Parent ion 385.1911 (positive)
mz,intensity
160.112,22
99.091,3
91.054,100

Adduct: [M+H]+
Formula: C25H24N2O2
Groups: amide; ketone; tertiary amine; benzene ring; pyrrolidine
Smiles: O=C(c1ccccc1)c1ccccc1NC(=O)C1CCCN1Cc1ccccc1
Instrument: Orbitrap ID-X
Collision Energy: 60% (normalized)
